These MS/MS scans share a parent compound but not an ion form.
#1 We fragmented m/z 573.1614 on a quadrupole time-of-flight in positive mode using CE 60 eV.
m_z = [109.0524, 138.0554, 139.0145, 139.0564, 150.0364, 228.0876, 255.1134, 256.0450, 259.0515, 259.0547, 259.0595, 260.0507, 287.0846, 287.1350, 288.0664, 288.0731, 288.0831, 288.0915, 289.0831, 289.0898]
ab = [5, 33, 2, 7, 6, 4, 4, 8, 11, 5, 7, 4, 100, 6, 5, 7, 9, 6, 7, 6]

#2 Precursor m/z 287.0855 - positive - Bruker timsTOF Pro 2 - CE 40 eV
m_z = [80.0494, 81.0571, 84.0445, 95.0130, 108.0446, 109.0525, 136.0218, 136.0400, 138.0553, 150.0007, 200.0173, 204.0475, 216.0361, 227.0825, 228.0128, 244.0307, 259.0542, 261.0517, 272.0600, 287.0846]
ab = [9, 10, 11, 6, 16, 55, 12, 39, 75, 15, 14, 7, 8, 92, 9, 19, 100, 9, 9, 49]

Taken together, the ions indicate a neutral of 286.0771 from 573.1614 as [2M+H]+, 286.0782 from 287.0855 as [M+H]+.
formula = C15H14N2O2S
fragments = from the [M+H]+ precursor, 259.0542 C13H11N2O2S+; 227.0825 C13H11N2O2+; 138.0553 C7H8NO2+; 136.0400 C7H6NO2+; 109.0525 C6H7NO+
name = 5-(3,4-dihydro-2H-1,4-benzothiazine-4-carbonyl)-1-methyl-1,2-dihydropyridin-2-one
smiles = S1CCN(C(=O)c2ccc(=O)n(C)c2)c2ccccc21
